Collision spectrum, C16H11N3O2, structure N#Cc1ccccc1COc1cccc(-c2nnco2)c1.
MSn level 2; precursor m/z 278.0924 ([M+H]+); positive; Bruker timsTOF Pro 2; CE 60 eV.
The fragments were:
mass | 116.050 | 89.039 | 92.026 | 134.048 | 152.062 | 153.068 | 63.023 | 180.081 | 151.054 | 105.045 | 79.042
INTENSITY | 1000 | 919 | 346 | 122 | 113 | 65 | 44 | 38 | 26 | 25 | 22
annotation | C8H6N+ | C7H5+ | - | C7H6N2O+ | C12H8+ | - | C5H3+ | C13H10N+ | C12H7+ | - | -
Ion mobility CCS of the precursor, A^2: 156.5
